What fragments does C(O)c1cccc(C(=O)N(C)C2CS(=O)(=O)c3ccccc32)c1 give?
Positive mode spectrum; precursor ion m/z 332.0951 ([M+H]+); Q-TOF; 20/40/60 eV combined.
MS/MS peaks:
135.045, 1.000 | 89.039, 0.470 | 107.050, 0.102 | 103.055, 0.053
179.085, 0.050 | 178.078, 0.049 | 77.039, 0.047 | 166.087, 0.040
119.049, 0.037 | 101.038, 0.033 | 91.054, 0.025
